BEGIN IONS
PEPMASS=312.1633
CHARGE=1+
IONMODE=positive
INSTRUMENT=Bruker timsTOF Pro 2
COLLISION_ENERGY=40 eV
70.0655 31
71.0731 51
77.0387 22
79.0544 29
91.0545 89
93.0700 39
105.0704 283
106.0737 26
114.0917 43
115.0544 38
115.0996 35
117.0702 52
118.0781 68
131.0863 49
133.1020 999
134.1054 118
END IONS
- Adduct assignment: [M+H]+
- What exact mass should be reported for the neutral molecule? 311.1555
- Empirical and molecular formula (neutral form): C16H25NO3S
- Major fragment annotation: 133.1020 C10H13+, 131.0863 C10H11+, 118.0781 C9H10+, 117.0702 C9H9+, 71.0731 C4H9N+
- What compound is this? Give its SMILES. Cc1cc(C)c(C)c(S(=O)(=O)N2CC(C)OC(C)C2)c1C
